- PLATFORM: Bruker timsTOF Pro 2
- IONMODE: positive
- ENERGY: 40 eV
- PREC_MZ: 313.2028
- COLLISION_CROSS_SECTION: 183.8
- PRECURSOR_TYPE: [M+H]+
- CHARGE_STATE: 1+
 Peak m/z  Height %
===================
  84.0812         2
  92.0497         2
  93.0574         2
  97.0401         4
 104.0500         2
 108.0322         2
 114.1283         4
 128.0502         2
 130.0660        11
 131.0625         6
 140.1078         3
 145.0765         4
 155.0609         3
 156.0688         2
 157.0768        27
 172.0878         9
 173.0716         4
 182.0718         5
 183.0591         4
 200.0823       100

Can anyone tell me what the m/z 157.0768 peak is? C10H9N2+. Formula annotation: C18H24N4O. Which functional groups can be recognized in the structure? urea, benzene ring, pyrazole. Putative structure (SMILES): Cc1nn(-c2ccccc2)cc1NC(=O)N1CCCCC(C)C1.
